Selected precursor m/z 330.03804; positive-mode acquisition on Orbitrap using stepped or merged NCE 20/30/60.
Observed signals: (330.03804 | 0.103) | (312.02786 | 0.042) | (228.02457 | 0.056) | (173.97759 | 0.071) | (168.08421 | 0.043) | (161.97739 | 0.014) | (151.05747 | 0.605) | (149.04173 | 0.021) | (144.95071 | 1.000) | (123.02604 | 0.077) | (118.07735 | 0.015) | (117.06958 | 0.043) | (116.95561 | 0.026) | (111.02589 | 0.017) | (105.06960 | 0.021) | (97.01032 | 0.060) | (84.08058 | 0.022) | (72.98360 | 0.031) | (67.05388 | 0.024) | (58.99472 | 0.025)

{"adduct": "[M+H]+", "precursor_ion": "C14H17ClNO2S2+", "formula": "C14H16ClNO2S2", "groups": "amide, alcohol, thiophene, aryl chloride", "smiles": "O=C(NCCC(CCO)c1cccs1)c1ccc(Cl)s1"}
